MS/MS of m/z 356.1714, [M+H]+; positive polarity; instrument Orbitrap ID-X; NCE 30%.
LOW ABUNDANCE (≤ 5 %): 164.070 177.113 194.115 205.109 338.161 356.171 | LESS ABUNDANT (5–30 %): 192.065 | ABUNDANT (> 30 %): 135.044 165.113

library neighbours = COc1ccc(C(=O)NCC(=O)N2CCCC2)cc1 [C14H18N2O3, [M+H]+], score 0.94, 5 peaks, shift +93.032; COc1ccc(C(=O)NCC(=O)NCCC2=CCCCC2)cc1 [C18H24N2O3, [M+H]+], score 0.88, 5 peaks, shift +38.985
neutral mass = 355.1644
candidate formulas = C18H21N5O3 (-0.9 ppm), C15H27F2NO4S (+3.5 ppm), C13H24F3N5OS (-3.5 ppm); 23 CHNOPSFCl formulas within 5 ppm
formula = C18H21N5O3
diagnostic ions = 135.044 = methylenedioxybenzyl or methoxybenzoyl
rdbe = 11
smiles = C1Cn2c(nnc2C2CC2)CN1C(=O)CNC(=O)c1ccccc1OC
